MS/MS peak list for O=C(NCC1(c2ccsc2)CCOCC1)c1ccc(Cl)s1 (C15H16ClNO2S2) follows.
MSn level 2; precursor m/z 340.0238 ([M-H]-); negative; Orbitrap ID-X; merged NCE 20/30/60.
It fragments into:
abundant (30-100%)	80.9803, 116.9568
less abundant (5-30%)	222.0589, 340.0233
